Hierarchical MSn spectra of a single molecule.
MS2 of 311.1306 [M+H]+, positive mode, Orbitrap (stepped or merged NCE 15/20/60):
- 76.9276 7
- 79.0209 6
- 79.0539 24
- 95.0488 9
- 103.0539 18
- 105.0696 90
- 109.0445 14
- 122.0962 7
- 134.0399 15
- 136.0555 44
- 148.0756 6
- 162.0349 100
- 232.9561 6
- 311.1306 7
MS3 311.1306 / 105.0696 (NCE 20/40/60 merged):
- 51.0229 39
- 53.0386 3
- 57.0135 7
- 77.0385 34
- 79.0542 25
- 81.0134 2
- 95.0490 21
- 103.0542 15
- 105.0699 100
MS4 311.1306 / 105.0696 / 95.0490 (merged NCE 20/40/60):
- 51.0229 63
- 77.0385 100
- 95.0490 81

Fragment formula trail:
C17H16FN4O+, minus C9H7FN4O gives C8H9+
- Neutral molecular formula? C17H15FN4O
- Inferred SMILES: O=C(NCCc1ccccc1)c1cn(-c2cccc(F)c2)nn1
